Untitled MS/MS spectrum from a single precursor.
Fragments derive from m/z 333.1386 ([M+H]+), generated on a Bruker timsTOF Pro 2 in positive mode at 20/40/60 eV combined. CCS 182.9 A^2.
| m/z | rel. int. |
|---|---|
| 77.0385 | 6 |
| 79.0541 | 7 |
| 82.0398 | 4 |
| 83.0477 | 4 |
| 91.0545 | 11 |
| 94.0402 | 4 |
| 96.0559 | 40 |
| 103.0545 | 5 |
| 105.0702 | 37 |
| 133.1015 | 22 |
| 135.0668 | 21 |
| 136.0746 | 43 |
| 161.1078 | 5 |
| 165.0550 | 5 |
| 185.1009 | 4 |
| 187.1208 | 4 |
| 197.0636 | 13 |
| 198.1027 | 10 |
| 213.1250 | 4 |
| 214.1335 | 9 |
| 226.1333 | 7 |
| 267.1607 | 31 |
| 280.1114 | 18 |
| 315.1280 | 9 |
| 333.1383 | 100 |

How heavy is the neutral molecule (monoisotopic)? 332.1307
Q: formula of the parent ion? C16H21N4O2S+
Formula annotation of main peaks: 280.1114 C13H18N3O2S+, 135.0668 C6H7N4+, 133.1015 C10H13+, 105.0702 C8H9+, 96.0559 C4H6N3+
Which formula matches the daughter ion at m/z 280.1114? C13H18N3O2S+
Single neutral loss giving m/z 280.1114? C3H3N
Diagnostic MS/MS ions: 91.0545 = benzyl/tropylium; 77.0385 = phenyl
Top-ranked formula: C16H20N4O2S
How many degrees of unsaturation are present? 9
Functional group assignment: aniline nitrogen; nitrile; sulfonamide; benzene ring; pyrazole
Annotated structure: CCc1ccc(S(=O)(=O)Nc2ccn(CCC#N)n2)cc1CC
